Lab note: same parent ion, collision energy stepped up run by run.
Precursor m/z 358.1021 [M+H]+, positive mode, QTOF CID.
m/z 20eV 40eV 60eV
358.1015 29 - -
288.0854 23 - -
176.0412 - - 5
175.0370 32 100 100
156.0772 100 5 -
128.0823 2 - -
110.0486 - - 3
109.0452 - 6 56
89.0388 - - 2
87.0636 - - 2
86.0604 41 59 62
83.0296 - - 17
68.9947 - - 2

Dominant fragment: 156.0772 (C6H10N3O2+) at low energy, 175.0370 (C8H6F3O+) at high energy.
{"fragments": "288.0854 C13H13F3NO3+; 175.0370 C8H6F3O+; 156.0772 C6H10N3O2+; 86.0604 C4H8NO+", "formula": "C15H14F3N3O4", "smiles": "O=C(Cc1cccc(OC(F)(F)F)c1)N1CCOCC1c1ncon1"}
